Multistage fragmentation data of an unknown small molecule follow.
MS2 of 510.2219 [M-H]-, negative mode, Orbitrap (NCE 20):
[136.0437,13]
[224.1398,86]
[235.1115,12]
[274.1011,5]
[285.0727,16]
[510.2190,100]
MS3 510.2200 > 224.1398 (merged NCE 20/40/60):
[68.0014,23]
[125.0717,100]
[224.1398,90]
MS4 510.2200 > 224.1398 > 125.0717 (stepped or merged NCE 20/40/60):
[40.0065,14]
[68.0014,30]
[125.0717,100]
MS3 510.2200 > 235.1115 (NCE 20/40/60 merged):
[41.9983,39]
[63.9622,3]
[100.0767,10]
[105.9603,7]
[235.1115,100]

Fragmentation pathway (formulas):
C23H36N5O4S2- -(C12H18N2O2S2)-> C11H18N3O2- -(C5H9NO)-> C6H9N2O-
1. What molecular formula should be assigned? C23H37N5O4S2
2. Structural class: Benzenoids / Benzene and substituted derivatives
3. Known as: Litronesib
4. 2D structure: CCNCCS(=O)(=O)NCC1(c2ccccc2)SC(NC(=O)C(C)(C)C)=NN1C(=O)C(C)(C)C
